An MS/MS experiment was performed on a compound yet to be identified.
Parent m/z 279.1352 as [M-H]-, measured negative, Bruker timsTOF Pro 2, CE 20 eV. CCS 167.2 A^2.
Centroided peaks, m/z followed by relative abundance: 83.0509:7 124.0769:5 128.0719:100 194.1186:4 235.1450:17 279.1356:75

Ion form [M-H]-; neutral M computed as 279.1352 + 1.0073 = 280.1425.
Considering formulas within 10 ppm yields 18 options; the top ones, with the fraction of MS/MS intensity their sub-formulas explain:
C14H20N2O4 +0.6 ppm, 100%
C9H21ClN6O2 +3.7 ppm, 100%
C8H21N6O3P +4.3 ppm, 100%
C12H19F3N2O2 +9.3 ppm, 87%
Tied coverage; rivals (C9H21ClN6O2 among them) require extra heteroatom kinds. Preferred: C14H20N2O4, +0.6 ppm, RDBE 6.
Peak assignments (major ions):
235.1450 C13H19N2O2-, loss of carbon dioxide (CO2)
128.0719 C6H10NO2-, loss of C8H9NO2
124.0769 C7H10NO-, loss of C7H9NO3
83.0509 C5H7O-, loss of C9H12N2O3
Likely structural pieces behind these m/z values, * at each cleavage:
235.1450 *C(C)(NC(=O)C(C)c1c(C)noc1C)C1CC1
128.0719 *NC(C)(C(=O)O)C1CC1
124.0769 *C(C)c1c(C)noc1C
With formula C14H20N2O4, the structure that explains the spectrum is Cc1noc(C)c1C(C)C(=O)NC(C)(C(=O)O)C1CC1.
